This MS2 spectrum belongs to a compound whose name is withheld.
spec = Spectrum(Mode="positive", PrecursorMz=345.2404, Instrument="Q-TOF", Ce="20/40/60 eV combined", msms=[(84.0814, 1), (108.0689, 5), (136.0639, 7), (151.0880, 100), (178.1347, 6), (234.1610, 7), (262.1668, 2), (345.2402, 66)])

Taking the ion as [M+H]+, the neutral mass is 345.2404 - 1.0073 = 344.2331 Da.
Note: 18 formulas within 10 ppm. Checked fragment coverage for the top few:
C10H30ClFN10 +1.1 ppm, 93%
C18H28N6O +1.9 ppm, 100%
C16H33N4O2P -2.9 ppm, 95%
C18H33FN2OS +9.8 ppm, 95%
The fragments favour C18H28N6O (+1.9 ppm; RDBE 8).
What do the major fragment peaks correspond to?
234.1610 C13H20N3O+, loss of C5H9N3
178.1347 C10H16N3+, loss of C8H13N3O
151.0880 C8H11N2O+, loss of C10H18N4
108.0689 C6H8N2+, loss of C12H21N4O
Annotation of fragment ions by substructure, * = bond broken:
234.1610 *C1CCCCN1C(=O)c1cc(C(C)C)n(C)n1
178.1347 *CCCCC(*)c1n[nH]c(C(C)C)n1
151.0880 *C(=O)c1cc(C(C)C)n(C)n1
All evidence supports C18H28N6O with the connectivity CC(C)c1nc(C2CCCCN2C(=O)c2cc(C(C)C)n(C)n2)n[nH]1.
